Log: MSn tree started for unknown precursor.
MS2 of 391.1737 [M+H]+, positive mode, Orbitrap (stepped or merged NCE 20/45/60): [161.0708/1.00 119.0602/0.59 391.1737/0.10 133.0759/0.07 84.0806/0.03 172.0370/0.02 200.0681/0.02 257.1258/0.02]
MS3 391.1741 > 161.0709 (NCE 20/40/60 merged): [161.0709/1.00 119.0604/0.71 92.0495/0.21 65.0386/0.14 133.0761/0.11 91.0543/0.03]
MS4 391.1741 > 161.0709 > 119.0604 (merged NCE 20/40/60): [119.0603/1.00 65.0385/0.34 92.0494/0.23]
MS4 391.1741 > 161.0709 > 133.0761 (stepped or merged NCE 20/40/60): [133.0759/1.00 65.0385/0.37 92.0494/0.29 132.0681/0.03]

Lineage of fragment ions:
C20H22F3N4O+ -(C11H13F3N2)-> C9H9N2O+ -(C2H2O)-> C7H7N2+
C20H22F3N4O+ -(C11H13F3N2)-> C9H9N2O+ -(CO)-> C8H9N2+
{"formula": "C20H21F3N4O", "smiles": "O=c1[nH]c2ccccc2n1CCN1CCN(c2cccc(C(F)(F)F)c2)CC1", "name": "Flibanserin"}
